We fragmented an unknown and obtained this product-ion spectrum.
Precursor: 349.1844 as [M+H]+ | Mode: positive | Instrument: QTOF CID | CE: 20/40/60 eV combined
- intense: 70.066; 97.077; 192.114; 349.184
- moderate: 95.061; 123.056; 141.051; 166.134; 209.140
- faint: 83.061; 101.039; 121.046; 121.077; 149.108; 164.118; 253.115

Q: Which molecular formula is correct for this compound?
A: C18H22F2N4O
Q: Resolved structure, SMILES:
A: N(C(=O)N1CCCC1Cc1ccnn1C)C(C)c1cccc(F)c1F
